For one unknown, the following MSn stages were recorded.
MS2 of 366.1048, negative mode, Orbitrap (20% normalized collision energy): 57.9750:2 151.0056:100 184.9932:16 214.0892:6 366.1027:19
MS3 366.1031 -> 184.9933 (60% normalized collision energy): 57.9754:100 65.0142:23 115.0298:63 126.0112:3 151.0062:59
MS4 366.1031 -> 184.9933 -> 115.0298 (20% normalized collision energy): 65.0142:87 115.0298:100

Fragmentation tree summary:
C17H21ClN3O2S- -(C10H15NO2)-> C7H6ClN2S- -(ClH3S)-> C7H3N2-
{"adduct": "[M-H]-", "formula": "C17H22ClN3O2S", "smiles": "CCCCCCNC(=O)CC1SC(Nc2ccc(Cl)cc2)=NC1=O"}
